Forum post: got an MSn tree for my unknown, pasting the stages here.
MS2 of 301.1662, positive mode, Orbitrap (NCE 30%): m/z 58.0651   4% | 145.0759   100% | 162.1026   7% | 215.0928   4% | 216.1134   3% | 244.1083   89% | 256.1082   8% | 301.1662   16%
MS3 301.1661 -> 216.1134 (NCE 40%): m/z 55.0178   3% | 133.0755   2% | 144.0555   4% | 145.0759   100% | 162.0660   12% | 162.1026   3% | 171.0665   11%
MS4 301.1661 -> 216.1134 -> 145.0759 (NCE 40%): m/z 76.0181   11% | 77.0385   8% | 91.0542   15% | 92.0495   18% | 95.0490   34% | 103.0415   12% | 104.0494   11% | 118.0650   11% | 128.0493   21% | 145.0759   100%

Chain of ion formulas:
C16H21N4O2+ -(C4H7NO)-> C12H14N3O+ -(C3H5NO)-> C9H9N2+
What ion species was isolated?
[M+H]+
Which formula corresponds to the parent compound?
C16H20N4O2
Suggested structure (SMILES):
CCN1CC(C(=O)NCc2nc3ccccc3n2C)CC1=O
Compound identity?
1-ethyl-N-[(1-methyl-1H-1,3-benzodiazol-2-yl)methyl]-5-oxopyrrolidine-3-carboxamide
